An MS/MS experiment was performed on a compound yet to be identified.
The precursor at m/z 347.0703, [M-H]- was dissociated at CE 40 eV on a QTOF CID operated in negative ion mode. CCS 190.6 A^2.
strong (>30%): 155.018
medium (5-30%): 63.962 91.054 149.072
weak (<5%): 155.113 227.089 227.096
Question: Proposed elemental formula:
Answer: C16H16N2O5S
Question: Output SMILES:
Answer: Cc1c(C(=O)O)cccc1S(=O)(=O)NC(C(N)=O)c1ccccc1
